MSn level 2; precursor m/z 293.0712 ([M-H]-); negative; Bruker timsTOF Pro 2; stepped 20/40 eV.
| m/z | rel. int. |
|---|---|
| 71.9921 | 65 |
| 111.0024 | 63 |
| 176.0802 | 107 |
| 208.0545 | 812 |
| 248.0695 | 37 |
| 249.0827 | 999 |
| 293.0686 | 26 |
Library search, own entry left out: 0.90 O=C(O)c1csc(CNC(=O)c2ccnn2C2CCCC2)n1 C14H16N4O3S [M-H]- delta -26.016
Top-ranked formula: C12H14N4O3S
What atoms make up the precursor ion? C12H13N4O3S-
Structure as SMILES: CCc1cc(C(=O)NCc2nc(C(=O)O)cs2)n(C)n1
